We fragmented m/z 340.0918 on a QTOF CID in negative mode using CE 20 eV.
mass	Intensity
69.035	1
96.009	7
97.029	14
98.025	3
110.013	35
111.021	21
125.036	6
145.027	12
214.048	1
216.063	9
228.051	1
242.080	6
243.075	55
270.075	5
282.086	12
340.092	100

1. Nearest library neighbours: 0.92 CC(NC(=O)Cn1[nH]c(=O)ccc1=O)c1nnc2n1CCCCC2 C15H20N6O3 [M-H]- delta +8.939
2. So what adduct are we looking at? [M-H]-
3. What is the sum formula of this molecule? C15H14F3N3O3
4. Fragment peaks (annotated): 282.086 C13H11F3N3O-; 145.027 C7H4F3-; 125.036 C5H5N2O2-; 96.009 C4H2NO2-
5. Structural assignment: O=c1ccc(=O)n(CC(=O)NC(C)c2ccc(C(F)(F)F)cc2)[nH]1
